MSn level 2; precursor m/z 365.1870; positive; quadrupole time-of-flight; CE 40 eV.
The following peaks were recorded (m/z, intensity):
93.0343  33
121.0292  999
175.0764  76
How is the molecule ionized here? [M+H]+
Formula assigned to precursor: C22H25N2O3+
Peak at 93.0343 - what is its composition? C6H5O+
What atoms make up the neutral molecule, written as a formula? C22H24N2O3
Moieties: amide, benzene ring
Structure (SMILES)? CC(=O)N1CCCN(C(=O)c2ccc(OCC3CC3)cc2)c2ccccc21
